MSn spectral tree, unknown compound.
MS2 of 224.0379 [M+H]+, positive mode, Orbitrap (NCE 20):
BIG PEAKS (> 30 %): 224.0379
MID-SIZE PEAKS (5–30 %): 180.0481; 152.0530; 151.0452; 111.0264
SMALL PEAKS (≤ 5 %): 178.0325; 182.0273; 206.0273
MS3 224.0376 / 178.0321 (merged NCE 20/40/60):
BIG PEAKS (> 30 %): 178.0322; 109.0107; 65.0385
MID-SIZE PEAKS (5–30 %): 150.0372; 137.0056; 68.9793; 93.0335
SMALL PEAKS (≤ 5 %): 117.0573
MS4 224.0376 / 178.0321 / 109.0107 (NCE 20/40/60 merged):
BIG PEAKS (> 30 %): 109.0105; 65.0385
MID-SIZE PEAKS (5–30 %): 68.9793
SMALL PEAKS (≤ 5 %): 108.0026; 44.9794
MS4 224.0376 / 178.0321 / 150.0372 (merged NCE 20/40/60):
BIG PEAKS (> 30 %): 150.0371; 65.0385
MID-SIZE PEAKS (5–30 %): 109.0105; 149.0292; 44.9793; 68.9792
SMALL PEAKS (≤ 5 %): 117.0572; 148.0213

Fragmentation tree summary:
C10H10NO3S+, minus CH2O2 gives C9H8NOS+, minus CO gives C8H8NS+
1. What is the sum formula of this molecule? C10H9NO3S
2. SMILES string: Cc1nc(-c2cc(C(=O)O)oc2C)cs1
